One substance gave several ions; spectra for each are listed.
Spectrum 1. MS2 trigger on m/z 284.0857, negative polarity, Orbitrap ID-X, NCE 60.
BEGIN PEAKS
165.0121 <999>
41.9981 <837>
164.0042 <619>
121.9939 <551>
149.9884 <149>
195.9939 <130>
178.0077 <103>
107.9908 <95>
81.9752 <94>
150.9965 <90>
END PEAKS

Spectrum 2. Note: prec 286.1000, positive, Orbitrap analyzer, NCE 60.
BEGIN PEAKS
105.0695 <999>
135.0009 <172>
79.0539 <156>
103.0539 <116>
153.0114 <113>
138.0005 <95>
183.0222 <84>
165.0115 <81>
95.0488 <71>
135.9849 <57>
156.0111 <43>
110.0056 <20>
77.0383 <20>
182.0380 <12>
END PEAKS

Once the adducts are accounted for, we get 285.0930 from 284.0857 as [M-H]-, 285.0927 from 286.1000 as [M+H]+.
- Formula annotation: C15H15N3OS
- What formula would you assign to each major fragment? from the [M-H]- precursor, 165.0121 C7H5N2OS-; 164.0042 C7H4N2OS-; 149.9884 C6H2N2OS-; 121.9939 C5H2N2S-; 41.9981 CNO-
- Compound: 2-{[(1-phenylethyl)amino]methyl}-3H,4H-thieno[3,2-d]pyrimidin-4-one
- Give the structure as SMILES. CC(NCc1nc(=O)c2sccc2[nH]1)c1ccccc1
